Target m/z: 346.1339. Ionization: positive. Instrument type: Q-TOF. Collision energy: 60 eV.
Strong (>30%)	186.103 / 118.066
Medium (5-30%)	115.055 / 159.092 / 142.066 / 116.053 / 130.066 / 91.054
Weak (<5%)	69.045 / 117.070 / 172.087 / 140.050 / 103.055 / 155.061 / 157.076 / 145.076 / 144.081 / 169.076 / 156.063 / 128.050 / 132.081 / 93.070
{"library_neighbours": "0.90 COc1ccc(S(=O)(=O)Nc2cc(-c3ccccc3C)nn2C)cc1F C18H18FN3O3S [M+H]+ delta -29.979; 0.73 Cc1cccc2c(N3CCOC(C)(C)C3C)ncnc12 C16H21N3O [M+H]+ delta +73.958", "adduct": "[M+H]+", "neutral_mass": "345.1259", "formula": "C16H19N5O2S", "fragments": "186.103 C11H12N3+; 172.087 C10H10N3+; 159.092 C10H11N2+; 142.066 C10H8N+; 140.050 C10H6N+; 91.054 C7H7+; 69.045 C3H5N2+", "smiles": "CCn1cc(S(=O)(=O)Nc2cc(-c3ccccc3C)nn2C)cn1"}
